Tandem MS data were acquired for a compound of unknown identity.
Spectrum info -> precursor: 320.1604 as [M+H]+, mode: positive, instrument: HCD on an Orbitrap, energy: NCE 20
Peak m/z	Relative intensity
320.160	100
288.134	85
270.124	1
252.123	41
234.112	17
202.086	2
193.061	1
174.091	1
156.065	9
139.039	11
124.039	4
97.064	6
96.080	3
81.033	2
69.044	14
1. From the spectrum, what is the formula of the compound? C16H21N3O4
2. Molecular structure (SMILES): COCc1ccc(C(=O)NC2CC(Cn3ccnc3)CC2O)o1
